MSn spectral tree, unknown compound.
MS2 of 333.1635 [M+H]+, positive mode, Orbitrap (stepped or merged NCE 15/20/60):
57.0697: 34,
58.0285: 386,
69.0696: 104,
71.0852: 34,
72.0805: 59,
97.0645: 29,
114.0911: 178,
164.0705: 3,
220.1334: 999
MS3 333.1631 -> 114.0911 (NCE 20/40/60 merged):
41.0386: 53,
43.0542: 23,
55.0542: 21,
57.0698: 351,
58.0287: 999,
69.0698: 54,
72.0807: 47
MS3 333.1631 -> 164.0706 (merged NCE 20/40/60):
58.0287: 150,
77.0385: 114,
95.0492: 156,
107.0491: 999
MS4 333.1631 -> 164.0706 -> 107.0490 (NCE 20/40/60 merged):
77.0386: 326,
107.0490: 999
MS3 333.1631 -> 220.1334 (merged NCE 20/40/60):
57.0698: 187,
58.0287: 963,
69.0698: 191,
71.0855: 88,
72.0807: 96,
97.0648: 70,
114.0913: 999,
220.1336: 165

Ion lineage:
C18H25N2O2S+ -(C12H13NOS)-> C6H12NO+
C18H25N2O2S+ -(C9H15NS)-> C9H10NO2+ -(C2H3NO)-> C7H7O+
C18H25N2O2S+ -(C5H7NS)-> C13H18NO2+
Formula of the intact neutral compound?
C18H24N2O2S
Compound:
N-(tert-butyl)-2-(4-{[(2-thienylmethyl)amino]methyl}phenoxy)acetamide
Proposed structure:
CC(C)(C)NC(=O)COc1ccc(CNCc2cccs2)cc1
